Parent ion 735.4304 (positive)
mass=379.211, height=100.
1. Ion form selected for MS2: [2M+Na]+
2. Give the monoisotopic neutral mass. 356.2212
3. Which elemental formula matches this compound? C20H28N4O2
4. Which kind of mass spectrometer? Bruker timsTOF Pro 2
5. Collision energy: 60 eV
6. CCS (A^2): 275.7
